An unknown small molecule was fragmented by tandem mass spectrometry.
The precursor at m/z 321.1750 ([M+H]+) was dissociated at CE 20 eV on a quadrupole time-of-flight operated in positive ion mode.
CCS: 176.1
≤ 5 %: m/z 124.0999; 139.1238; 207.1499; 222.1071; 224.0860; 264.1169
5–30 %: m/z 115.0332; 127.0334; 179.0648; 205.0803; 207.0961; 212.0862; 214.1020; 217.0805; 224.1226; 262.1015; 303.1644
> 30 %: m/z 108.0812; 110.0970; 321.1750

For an [M+H]+ ion, the uncharged species has mass 321.1750 - 1.0073 = 320.1677 Da.
Formula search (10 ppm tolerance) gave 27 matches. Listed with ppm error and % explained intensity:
C16H24N4OS +2.0 ppm, 100%
C15H26ClFN2O2 +3.2 ppm, 90%
C14H26FN2O3P +3.8 ppm, 90%
C9H21FN10S +6.8 ppm, 77%
The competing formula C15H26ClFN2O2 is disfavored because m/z 115.0332, explained by C16H24N4OS as C4H7N2S+, is not a subformula ion of it.
Fragment-based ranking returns C16H24N4OS; error = +2.0 ppm, RDBE = 7.
Assign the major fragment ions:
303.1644 C16H23N4S+, loss of water (H2O)
262.1015 C13H16N3OS+, loss of C3H9N
224.1226 C11H18N3S+, loss of C5H7NO
212.0862 C9H14N3OS+, loss of C7H11N
207.0961 C11H15N2S+, loss of C5H10N2O
179.0648 C9H11N2S+, loss of C7H14N2O
115.0332 C4H7N2S+, loss of C12H18N2O
110.0970 C7H12N+, loss of C9H13N3OS
108.0812 C7H10N+, loss of C9H15N3OS
Taken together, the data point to N-{6-azaspiro[2.5]octan-1-yl}-2-(cyclopropylamino)-N-[(1,3-thiazol-2-yl)methyl]acetamide (C16H24N4OS; c1(CN(C(=O)CNC2CC2)C2CC23CCNCC3)nccs1).
